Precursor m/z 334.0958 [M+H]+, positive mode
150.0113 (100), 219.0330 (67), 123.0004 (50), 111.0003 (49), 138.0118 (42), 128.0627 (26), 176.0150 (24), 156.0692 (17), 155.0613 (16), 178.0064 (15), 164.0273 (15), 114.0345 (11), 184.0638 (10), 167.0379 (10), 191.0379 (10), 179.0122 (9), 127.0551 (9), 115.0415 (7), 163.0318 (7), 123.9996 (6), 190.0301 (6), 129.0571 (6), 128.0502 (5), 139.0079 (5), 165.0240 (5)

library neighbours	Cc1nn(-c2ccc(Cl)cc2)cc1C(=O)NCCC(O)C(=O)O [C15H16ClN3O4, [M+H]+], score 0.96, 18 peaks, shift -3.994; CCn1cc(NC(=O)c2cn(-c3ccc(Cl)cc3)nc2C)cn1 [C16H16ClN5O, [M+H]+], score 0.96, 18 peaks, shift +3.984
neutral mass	333.0880
candidate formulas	C16H16ClN3O3 (+1.5 ppm), C11H21F2NO4S2 (+1.6 ppm), C14H21ClNO4P (-3.4 ppm); 73 CHNOPSFCl formulas within 10 ppm
formula	C16H16ClN3O3
precursor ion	C16H17ClN3O3+
fragments	219.0330 C11H8ClN2O+, 191.0379 C10H8ClN2+, 155.0613 C10H7N2+, 111.0003 C6H4Cl+
name	(2R)-1-[1-(4-chlorophenyl)-3-methyl-1H-pyrazole-4-carbonyl]pyrrolidine-2-carboxylic acid
smiles	n1(-c2ccc(Cl)cc2)cc(C(=O)N2CCCC2C(=O)O)c(C)n1
instrument	Bruker timsTOF Pro 2
collision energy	60 eV
ccs	180.9
